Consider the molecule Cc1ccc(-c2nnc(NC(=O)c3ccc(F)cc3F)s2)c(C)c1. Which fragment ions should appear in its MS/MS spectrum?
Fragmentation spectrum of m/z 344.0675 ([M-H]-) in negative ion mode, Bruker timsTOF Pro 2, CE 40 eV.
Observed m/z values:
93.0137 | 5 C6H2F-; 113.0211 | 15 C6H3F2-; 133.0212 | 12; 134.0287 | 8; 161.0154 | 8; 181.0219 | 100; 193.9953 | 8; 290.0744 | 2; 291.0793 | 3; 297.0506 | 4 C16H10FN2OS-
CCS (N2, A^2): 182.8
